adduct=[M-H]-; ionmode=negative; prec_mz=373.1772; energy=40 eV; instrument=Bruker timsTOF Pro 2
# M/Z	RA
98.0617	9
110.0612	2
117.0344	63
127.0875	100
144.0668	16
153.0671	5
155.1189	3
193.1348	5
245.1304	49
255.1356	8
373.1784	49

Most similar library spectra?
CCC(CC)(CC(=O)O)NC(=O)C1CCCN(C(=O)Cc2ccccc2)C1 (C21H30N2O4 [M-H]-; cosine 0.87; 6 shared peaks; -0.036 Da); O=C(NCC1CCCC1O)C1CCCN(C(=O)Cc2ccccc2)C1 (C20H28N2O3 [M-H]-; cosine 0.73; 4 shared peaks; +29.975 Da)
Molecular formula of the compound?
C20H26N2O5
Elemental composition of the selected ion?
C20H25N2O5-
Determine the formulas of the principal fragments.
245.1304 C14H17N2O2-, 144.0668 C6H10NO3-, 127.0875 C6H11N2O-, 117.0344 C8H5O-, 98.0617 C5H8NO-
RDBE:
9
Structure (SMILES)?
C(=O)(C1CCCN(C(=O)Cc2ccccc2)C1)N1CCC(O)(C(=O)O)CC1
Molecule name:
4-hydroxy-1-[1-(2-phenylacetyl)piperidine-3-carbonyl]piperidine-4-carboxylic acid
